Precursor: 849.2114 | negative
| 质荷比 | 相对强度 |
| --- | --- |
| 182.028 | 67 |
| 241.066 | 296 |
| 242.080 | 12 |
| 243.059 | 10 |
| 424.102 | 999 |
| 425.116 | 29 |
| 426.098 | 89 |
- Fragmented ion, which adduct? [2M-H]-
- What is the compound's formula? C18H23N3O5S2
- Major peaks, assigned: 182.028 C8H8NO2S-
- What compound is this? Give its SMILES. Cc1ccc(S(=O)(=O)NCCC(=O)NCCc2ccc(S(N)(=O)=O)cc2)cc1
- MS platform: Bruker timsTOF Pro 2
- Collision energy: 40 eV
- Collision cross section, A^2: 265.1
